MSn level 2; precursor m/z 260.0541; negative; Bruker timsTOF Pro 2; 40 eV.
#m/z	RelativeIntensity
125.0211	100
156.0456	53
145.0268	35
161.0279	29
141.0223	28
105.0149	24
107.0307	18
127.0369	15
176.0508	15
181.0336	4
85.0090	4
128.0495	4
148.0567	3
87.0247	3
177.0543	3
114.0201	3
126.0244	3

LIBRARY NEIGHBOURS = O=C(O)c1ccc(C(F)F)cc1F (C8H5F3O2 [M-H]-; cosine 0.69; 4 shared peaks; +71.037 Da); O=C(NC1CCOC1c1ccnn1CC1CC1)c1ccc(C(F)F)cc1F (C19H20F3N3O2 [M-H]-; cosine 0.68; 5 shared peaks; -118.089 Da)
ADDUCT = [M-H]-
CANDIDATE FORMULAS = C11H10F3NO3 (+0.4 ppm), C17H11NS (+0.6 ppm), C17H8FNO (+9.1 ppm); 29 CHNOPSFCl formulas within 10 ppm
FORMULA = C11H10F3NO3
PRECURSOR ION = C11H9F3NO3-
FRAGMENTS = 176.0508 C10H7FNO-; 148.0567 C9H7FN-; 145.0268 C7H4F3-; 127.0369 C7H5F2-; 125.0211 C7H3F2-; 107.0307 C7H4F-; 105.0149 C7H2F-
SMILES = CC(NC(=O)c1cc(C(F)F)ccc1F)C(=O)O
